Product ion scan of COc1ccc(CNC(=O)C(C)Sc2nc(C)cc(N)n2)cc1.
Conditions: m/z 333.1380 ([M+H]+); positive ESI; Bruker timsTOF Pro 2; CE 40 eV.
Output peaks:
77.039 (4.4%) 78.046 (2.2%) 83.060 (2.6%) 86.006 (3.3%) 91.054 (3.5%) 109.076 (13.7%) 121.065 (100.0%) 168.060 (88.8%) 170.056 (4.8%) 196.054 (11.6%)
